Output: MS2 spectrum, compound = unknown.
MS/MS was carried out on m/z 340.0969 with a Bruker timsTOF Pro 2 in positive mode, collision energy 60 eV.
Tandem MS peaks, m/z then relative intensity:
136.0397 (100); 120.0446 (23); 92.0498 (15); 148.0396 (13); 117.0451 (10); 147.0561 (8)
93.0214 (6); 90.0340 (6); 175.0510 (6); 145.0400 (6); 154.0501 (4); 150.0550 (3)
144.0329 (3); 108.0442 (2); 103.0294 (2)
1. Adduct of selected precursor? [M+H]+
2. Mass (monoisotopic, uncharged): 339.0889
3. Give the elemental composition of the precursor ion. C14H18N3O5S+
4. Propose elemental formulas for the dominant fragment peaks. 175.0510 C9H7N2O2+; 147.0561 C8H7N2O+; 145.0400 C8H5N2O+; 117.0451 C7H5N2+
5. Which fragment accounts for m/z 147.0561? C8H7N2O+
6. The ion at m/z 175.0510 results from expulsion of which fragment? C5H11NO3S
7. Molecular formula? C14H17N3O5S
8. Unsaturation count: 8
9. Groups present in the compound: ester, methoxy, sulfonamide, pyridine, imidazole
10. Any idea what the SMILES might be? COC(=O)c1ccc2c(S(=O)(=O)NC3CCCOC3)ncn2c1
